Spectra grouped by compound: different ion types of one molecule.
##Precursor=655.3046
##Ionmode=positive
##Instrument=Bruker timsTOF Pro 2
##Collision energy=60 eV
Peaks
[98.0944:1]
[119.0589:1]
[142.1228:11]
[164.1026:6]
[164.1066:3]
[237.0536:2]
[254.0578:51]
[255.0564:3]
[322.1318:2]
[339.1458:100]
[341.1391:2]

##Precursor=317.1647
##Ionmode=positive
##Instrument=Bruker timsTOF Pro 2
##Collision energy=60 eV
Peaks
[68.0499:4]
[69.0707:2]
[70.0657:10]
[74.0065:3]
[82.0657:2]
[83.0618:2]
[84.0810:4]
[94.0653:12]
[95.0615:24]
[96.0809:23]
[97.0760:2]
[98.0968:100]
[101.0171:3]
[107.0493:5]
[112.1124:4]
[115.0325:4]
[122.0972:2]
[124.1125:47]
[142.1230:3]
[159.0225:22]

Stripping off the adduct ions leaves 316.1577 from 655.3046 as [2M+Na]+; 316.1574 from 317.1647 as [M+H]+.
Question: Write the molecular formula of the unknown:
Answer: C13H24N4O3S
Question: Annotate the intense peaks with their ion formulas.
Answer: from the [M+H]+ precursor, 159.0225 C5H7N2O2S+; 124.1125 C8H14N+; 98.0968 C6H12N+; 96.0809 C6H10N+; 95.0615 C5H7N2+
Question: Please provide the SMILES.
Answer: Cc1nc(S(=O)(=O)NCC(O)CN2CCCCC2)cn1C
